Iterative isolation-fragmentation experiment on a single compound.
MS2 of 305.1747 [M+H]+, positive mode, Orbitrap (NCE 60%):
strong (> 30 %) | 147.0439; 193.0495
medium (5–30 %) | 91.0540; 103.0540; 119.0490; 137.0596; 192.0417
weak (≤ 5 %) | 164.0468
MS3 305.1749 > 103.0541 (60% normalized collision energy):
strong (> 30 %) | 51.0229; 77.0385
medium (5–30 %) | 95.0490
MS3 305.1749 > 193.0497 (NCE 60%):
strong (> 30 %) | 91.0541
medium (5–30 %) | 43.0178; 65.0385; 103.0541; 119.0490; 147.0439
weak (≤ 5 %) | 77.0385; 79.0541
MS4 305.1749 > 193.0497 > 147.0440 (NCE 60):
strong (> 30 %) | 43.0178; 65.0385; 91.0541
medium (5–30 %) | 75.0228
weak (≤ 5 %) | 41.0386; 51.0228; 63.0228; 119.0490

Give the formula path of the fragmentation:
C18H25O4+ -(C8H16)-> C10H9O4+ -(CH2O2)-> C9H7O2+
1. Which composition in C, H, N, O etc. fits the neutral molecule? C18H24O4
2. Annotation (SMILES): CCCCOc1ccc2c(C)cc(=O)oc2c1OCCCC
